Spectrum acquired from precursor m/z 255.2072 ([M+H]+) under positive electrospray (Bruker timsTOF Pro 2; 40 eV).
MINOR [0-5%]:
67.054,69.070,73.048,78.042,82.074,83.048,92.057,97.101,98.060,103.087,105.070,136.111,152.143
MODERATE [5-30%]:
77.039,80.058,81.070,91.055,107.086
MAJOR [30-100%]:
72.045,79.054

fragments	91.055 C7H7+, 81.070 C6H9+, 79.054 C6H7+, 77.039 C6H5+, 72.045 C3H6NO+
formula	C14H26N2O2
rdbe	3
smiles	CCOC1CC(N(C)C(=O)N(C)C)C12CCCC2
name	1-{3-ethoxyspiro[3.4]octan-1-yl}-1,3,3-trimethylurea
